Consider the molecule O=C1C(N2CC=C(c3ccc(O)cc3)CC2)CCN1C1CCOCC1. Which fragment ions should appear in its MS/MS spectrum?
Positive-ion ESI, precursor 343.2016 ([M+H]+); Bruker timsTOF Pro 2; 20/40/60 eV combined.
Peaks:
INTENSE (>30%): 197.129 [C10H17N2O2+]
MODERATE (5-30%): 113.072 [C5H9N2O+] / 159.082 [C11H11O+] / 343.202 [C20H27N2O3+]
FAINT (<5%): 85.077 [C4H9N2+] / 126.092 [C7H12NO+] / 169.134 [C9H17N2O+]
Collision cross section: 191.7
